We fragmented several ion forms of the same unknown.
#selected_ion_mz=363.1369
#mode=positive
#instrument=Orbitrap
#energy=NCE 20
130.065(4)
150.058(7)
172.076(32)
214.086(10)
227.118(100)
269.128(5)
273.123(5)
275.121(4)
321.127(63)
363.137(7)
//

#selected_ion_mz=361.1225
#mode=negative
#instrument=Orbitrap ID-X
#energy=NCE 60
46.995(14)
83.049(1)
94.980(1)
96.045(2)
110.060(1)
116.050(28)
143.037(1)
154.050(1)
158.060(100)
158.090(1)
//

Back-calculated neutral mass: 362.1296 from 363.1369 as [M+H]+; 362.1298 from 361.1225 as [M-H]-.
1. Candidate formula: C18H22N2O4S
2. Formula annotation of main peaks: from the [M+H]+ precursor, 321.127 C16H21N2O3S+, 227.118 C14H15N2O+, 214.086 C13H12NO2+, 172.076 C11H10NO+, 150.058 C5H12NO2S+
3. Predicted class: Carboxylic acids and derivatives / Amino acids, peptides, and analogues
4. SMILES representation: C(=O)(O)C(CCSC)NC(=O)CCn1cc(C(C)=O)c2ccccc21
